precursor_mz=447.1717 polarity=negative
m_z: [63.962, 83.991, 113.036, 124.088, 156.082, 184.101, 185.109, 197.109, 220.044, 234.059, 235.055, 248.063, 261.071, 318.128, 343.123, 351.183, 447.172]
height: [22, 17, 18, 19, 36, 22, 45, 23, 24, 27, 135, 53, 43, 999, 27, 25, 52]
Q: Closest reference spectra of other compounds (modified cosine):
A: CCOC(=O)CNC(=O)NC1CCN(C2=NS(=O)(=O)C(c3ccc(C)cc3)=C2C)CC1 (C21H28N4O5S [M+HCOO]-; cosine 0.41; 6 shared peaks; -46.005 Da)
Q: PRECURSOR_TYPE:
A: [M-H]-
Q: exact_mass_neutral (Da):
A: 448.1780
Q: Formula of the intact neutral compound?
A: C21H28N4O5S
Q: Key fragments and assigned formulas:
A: 318.128 C16H20N3O2S-; 185.109 C12H13N2-; 156.082 C11H10N-
Q: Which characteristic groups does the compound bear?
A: ester; methoxy; sulfonamide; urea; benzene ring
Q: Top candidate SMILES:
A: COC(=O)C(C)NC(=O)N1CCCN(C2=NS(=O)(=O)C(c3ccc(C)cc3)=C2C)CC1
Q: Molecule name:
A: METHYL N-({4-[4-METHYL-5-(4-METHYLPHENYL)-1,1-DIOXIDO-3-ISOTHIAZOLYL]-1,4-DIAZEPAN-1-YL}CARBONYL)ALANINATE
Q: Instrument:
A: Orbitrap ID-X
Q: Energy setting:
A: NCE 15/20/60 merged
